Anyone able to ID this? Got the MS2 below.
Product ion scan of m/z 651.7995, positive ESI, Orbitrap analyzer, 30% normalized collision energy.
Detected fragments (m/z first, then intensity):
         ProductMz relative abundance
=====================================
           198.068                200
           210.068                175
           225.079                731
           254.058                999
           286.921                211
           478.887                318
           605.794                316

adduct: [M+H]+
neutral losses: CH2O2 (formic acid (or H2O + CO)) to 605.794
formula: C15H12I3NO4
np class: Amino acids and Peptides > Small peptides > Aminoacids
smiles: NC(Cc1cc(I)c(Oc2ccc(O)c(I)c2)c(I)c1)C(=O)O
name: liothyronine
